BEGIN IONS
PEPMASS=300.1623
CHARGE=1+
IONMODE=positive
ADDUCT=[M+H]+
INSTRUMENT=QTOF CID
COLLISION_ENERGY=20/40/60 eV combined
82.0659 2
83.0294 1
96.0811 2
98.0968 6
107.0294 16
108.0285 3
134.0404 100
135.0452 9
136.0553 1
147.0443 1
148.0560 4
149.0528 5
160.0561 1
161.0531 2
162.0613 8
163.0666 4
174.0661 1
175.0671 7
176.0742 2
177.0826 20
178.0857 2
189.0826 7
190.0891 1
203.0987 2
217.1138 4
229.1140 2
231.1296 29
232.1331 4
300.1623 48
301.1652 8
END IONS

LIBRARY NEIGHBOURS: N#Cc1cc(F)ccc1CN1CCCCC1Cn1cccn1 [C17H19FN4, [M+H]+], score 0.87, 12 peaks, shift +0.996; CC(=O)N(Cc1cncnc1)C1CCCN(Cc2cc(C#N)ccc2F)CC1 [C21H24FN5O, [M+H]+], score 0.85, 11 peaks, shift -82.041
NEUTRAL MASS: 299.1546
FORMULA: C16H18FN5
FRAGMENTS: 231.1296 C14H16FN2+, 177.0826 C10H10FN2+, 134.0404 C8H5FN+
SMILES: N#Cc1cc(F)ccc1CN1CCCC(Cn2ccnn2)C1
